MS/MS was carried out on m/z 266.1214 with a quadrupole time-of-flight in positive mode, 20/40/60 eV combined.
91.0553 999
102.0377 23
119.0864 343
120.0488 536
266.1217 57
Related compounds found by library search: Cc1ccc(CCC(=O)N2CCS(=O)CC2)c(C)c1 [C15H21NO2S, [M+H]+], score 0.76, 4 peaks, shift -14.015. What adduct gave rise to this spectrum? [M+H]+. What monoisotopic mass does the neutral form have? 265.1136. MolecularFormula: C14H19NO2S. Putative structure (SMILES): CCC(C(=O)N1CCS(=O)CC1)c1ccccc1.
